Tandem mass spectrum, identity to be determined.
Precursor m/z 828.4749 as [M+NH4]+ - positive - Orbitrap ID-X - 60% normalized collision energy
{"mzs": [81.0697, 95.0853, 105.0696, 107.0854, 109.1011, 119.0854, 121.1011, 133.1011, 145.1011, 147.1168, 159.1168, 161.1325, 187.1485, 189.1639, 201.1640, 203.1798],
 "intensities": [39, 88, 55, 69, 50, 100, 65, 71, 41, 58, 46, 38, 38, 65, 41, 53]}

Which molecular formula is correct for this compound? C42H66O15. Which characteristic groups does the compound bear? carboxylic acid, ester, alcohol, glycoside. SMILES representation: CC1(C)CCC2(C(=O)OC3OC(CO)C(O)C(O)C3O)CCC3(C)C(=CCC4C5(C)CC(O)C(OC6OC(C(=O)O)C(O)C(O)C6O)C(C)(C)C5CCC43C)C2C1. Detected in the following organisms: Galium rivale.
